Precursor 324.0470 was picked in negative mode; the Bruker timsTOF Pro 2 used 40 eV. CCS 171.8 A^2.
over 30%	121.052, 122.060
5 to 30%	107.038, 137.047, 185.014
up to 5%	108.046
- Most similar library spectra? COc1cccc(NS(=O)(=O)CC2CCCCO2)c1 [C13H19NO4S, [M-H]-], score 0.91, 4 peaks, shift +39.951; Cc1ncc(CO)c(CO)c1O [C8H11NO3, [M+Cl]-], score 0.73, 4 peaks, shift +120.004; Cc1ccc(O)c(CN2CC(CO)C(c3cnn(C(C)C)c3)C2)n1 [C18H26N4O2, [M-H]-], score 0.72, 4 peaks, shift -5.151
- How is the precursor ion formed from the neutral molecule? [M-H]-
- Neutral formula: C15H16ClNO3S
- Formula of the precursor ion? C15H15ClNO3S-
- Fragment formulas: 122.060 C7H8NO-; 121.052 C7H7NO-; 107.038 C6H5NO-
- Elucidated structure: CC(c1ccc(Cl)cc1)S(=O)(=O)Cc1ccn(C)c(=O)c1
